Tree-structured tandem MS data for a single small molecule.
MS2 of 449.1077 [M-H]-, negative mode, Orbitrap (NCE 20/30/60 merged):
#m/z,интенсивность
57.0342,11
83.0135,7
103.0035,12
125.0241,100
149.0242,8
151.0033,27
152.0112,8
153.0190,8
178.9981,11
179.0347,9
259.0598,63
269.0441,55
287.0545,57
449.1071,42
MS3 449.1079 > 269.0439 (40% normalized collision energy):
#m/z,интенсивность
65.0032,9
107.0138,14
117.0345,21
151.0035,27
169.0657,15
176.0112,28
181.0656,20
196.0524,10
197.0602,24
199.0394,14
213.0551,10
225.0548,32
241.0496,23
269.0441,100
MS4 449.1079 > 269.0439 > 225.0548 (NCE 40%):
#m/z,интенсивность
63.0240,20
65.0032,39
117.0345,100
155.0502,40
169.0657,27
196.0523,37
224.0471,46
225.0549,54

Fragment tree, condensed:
C21H21O11- -(C6H12O6)-> C15H9O5- -(CO2)-> C14H9O3-
1. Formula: C21H22O11
2. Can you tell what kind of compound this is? Phenylpropanoids and polyketides > Flavonoids > Flavonoid glycosides
3. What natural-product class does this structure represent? Shikimates and Phenylpropanoids / Flavonoids
4. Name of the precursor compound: Hovetrichoside C
5. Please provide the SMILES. OC1C(O)C(CO)OC(Oc2cc(O)cc3c2C(=O)C(O)(Cc2ccc(O)cc2)O3)C1O
